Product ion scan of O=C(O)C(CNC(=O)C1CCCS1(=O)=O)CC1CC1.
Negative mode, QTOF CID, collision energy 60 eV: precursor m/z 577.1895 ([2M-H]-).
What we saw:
90.9862:7[C2H3O2S-] 113.0592:4[C6H9O2-] 142.0881:100[C7H12NO2-] 162.0238:6[C5H8NO3S-] 168.0647:5 168.0699:5 288.0914:51[C12H18NO5S-]
